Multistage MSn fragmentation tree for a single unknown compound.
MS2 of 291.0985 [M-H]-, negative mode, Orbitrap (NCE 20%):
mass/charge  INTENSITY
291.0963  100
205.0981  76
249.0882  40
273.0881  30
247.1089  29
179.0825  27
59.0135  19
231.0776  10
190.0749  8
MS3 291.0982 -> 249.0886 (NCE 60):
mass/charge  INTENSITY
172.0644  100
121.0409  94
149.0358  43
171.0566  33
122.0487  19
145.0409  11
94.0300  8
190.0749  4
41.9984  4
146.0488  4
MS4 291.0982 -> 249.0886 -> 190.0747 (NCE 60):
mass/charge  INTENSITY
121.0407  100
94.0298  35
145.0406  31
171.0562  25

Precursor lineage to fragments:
C14H15N2O5- -(C2H2O)-> C12H13N2O4- -(C2H3O2)-> C10H10N2O2-
Which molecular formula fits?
C14H16N2O5
SMILES:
N(C(=O)C1CC1C(=O)O)c1cc(OC)ccc1NC(C)=O
